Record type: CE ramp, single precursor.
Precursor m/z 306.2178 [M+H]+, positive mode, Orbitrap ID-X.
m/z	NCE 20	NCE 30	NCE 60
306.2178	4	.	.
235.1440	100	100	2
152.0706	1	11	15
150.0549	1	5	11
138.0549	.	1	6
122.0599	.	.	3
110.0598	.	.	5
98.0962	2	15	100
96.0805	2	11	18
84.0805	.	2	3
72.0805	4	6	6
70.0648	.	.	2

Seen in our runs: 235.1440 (C13H19N2O2+) tops the low-energy scan, 98.0962 (C6H12N+) tops the high-energy scan.
Fragment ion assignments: 235.1440 C13H19N2O2+; 152.0706 C8H10NO2+; 150.0549 C8H8NO2+; 98.0962 C6H12N+; 96.0805 C6H10N+. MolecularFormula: C17H27N3O2. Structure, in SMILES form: Cn1c(CN2CCCCC2)cc(=O)c(O)c1CN1CCCC1.
